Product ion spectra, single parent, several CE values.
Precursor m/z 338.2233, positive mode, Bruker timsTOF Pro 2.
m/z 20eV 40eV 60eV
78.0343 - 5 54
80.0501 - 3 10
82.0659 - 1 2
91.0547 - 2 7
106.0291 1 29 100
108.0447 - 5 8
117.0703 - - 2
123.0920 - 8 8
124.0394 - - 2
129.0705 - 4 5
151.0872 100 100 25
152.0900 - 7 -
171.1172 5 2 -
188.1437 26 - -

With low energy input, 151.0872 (C8H11N2O+) is the prominent product ion; with high energy input, 106.0291 (C6H4NO+) is.
Question: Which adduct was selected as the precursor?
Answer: [M+H]+
Question: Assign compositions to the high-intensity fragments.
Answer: 188.1437 C13H18N+; 151.0872 C8H11N2O+; 106.0291 C6H4NO+; 80.0501 C5H6N+; 78.0343 C5H4N+
Question: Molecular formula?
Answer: C21H27N3O
Question: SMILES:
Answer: CN(C)C(=O)c1ccc(CN2CC3CCCCC32c2ccccc2)[nH]1
Question: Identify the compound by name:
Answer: N,N-dimethyl-5-({6-phenyl-7-azabicyclo[4.2.0]octan-7-yl}methyl)-1H-pyrrole-2-carboxamide
